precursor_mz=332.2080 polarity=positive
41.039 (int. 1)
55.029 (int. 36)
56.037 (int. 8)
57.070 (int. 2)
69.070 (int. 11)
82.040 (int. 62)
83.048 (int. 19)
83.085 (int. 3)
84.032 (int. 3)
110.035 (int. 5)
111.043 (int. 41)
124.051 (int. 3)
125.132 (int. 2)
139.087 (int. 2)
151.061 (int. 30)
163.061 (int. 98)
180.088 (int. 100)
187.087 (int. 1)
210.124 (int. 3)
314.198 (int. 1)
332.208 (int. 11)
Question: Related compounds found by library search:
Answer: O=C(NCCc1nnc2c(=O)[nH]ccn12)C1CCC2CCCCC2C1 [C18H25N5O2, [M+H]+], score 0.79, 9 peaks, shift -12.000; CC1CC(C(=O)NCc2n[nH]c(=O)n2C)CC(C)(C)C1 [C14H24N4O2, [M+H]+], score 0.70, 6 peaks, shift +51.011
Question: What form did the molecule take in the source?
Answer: [M+H]+
Question: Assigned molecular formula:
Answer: C17H25N5O2
Question: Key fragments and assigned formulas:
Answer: 180.088 C7H10N5O+, 163.061 C7H7N4O+, 151.061 C6H7N4O+, 69.070 C5H9+
Question: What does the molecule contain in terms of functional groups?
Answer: amide
Question: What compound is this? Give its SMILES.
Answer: CC(C)C1CCC(C(=O)NCCc2nnc3c(=O)[nH]ccn23)CC1
Question: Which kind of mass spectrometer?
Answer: Orbitrap ID-X, MSn scans merged into one pseudo-MS2
Question: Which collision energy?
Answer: stepped or merged NCE 20/30/40/60
